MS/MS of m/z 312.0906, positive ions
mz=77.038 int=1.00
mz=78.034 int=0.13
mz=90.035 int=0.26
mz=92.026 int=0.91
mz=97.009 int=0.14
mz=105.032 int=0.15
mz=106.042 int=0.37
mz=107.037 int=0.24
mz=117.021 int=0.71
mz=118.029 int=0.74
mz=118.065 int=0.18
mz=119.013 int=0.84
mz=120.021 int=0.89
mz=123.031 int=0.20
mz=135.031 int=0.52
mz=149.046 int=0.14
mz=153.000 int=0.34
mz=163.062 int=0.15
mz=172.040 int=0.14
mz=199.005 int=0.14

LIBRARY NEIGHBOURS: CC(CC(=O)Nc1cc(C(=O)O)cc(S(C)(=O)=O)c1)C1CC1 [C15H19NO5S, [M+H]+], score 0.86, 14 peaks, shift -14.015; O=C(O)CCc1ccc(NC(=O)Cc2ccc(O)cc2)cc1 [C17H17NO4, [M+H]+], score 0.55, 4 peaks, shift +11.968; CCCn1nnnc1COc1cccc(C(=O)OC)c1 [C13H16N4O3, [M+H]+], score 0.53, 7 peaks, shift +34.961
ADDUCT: [M+H]+
NEUTRAL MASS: 311.0827
CANDIDATE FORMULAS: C13H15FN3O3P (-0.6 ppm), C14H17NO5S (+1.9 ppm), C16H14N3O2P (+3.1 ppm), C10H8F3N9 (-6.9 ppm), C9H15F2N5O3S (-9.8 ppm); 53 CHNOPSFCl formulas within 10 ppm
FORMULA: C14H17NO5S
FRAGMENTS: 153.000 C7H5O2S+; 135.031 C7H5NO2+; 120.021 C7H4O2+; 119.013 C7H3O2+; 118.029 C7H4NO+; 117.021 C7H3NO+; 92.026 C6H4O+; 77.038 C6H5+
DIAGNOSTIC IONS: 105.032 = benzoyl; 77.038 = phenyl
RDBE: 7
SMILES: CCC1(C(=O)Nc2cc(C(=O)O)cc(S(C)(=O)=O)c2)CC1
INSTRUMENT: Bruker timsTOF Pro 2
COLLISION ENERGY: 60 eV
CCS: 181.2
